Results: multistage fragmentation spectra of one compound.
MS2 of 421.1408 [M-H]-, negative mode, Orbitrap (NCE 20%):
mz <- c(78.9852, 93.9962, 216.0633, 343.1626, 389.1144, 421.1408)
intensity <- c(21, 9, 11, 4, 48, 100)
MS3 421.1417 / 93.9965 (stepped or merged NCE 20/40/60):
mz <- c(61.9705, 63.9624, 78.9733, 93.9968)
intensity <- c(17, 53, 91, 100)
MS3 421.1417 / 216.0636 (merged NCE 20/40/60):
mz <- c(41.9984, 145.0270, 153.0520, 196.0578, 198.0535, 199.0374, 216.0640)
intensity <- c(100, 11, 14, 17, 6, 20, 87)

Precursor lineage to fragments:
C18H24F3N2O4S-, minus C17H20F3NO2 gives CH4NO2S-
C18H24F3N2O4S-, minus C5H16FNO4S gives C13H8F2N-
Molecular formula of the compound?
C18H25F3N2O4S
Resolved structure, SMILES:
COC1(CNC(=O)CCc2ccc(C(F)(F)F)cc2)CCN(S(C)(=O)=O)CC1
